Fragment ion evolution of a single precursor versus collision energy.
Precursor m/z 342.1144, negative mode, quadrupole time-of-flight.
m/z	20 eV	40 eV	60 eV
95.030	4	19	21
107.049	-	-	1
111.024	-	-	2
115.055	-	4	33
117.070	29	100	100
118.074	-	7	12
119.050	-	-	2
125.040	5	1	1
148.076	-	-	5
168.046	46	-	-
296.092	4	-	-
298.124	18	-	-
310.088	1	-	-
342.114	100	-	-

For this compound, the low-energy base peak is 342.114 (C19H17FNO4-) and the high-energy base peak is 117.070 (C9H9-).
ADDUCT	[M-H]-
FRAGMENTS	298.124 C18H17FNO2-; 168.046 C8H7FNO2-; 117.070 C9H9-; 115.055 C9H7-; 95.030 C6H4F-
FORMULA	C19H18FNO4
SMILES	COc1ccc(F)cc1C(=O)N1CC(C(=O)O)C(c2ccccc2)C1
